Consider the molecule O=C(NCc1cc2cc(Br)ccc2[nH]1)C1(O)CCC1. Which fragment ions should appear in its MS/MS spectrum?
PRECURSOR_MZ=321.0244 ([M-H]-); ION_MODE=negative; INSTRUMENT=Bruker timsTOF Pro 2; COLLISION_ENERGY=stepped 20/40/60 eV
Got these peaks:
#Mass | Relative intensity %
222.9875 | 100
321.0229 | 18
303.0143 | 18
78.9180 | 17
222.9999 | 16
